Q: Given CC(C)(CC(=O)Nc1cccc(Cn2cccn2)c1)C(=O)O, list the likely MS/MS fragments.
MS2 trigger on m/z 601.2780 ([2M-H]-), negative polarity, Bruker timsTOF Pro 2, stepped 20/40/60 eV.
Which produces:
300.1361 100 C16H18N3O3-
282.1261 9 C16H16N3O2-
256.1459 5 C15H18N3O-
172.0883 31 C10H10N3-
127.0403 14 C6H7O3-
CCS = 236.3
